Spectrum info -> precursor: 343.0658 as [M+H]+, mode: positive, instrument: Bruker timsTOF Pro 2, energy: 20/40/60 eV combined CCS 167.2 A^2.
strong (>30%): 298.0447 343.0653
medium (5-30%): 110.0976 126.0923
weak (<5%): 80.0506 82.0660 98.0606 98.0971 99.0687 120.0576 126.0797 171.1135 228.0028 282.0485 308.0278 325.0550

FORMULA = C14H19BrN2O3
FRAGMENTS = 325.0550 C14H18BrN2O2+, 298.0447 C13H17BrNO2+, 126.0923 C7H12NO+, 126.0797 C6H10N2O+, 110.0976 C7H12N+
NEUTRAL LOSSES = H2O (water) to 325.0550; CH3NO (formamide (or NH3 + CO)) to 298.0447
SMILES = c1ccc(Br)c(OCCN2CCCC(O)(C(N)=O)C2)c1
